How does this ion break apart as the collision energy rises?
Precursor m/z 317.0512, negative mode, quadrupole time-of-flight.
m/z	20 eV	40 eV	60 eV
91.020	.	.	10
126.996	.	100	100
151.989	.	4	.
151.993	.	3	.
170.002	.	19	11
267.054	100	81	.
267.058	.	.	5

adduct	[M-H]-
fragments	267.054 C12H12ClN2O3-
formula	C13H13ClF2N2O3
smiles	O=C1CCC(NC(=O)c2cc(Cl)ccc2OC(F)F)CN1
